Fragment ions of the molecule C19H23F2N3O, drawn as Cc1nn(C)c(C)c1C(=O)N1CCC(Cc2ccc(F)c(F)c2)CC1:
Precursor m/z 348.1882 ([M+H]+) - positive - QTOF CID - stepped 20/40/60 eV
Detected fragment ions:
'101.0201','3'
'127.0357','99'
'133.0452','4'
'137.0712','57'
'141.0514','3'
'153.0513','17'
'167.0669','5'
'238.1041','21'
'348.1886','100'
